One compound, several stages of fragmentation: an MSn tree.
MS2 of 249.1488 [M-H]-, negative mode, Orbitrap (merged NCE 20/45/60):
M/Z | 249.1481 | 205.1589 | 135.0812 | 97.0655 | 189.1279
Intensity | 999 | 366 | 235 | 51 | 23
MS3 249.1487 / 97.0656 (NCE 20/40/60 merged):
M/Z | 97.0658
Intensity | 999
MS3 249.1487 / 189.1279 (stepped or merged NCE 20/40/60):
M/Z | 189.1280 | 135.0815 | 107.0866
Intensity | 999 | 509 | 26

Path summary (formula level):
C15H21O3-, minus C9H12O2 gives C6H9O-
C15H21O3-, minus C2H4O2 gives C13H17O-
What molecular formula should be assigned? C15H22O3
Q: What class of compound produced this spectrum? Prenol lipids / Sesquiterpenoids
Output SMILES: C=C(C(=O)O)C1CCC2(C)CCCC(=C)C2C1O
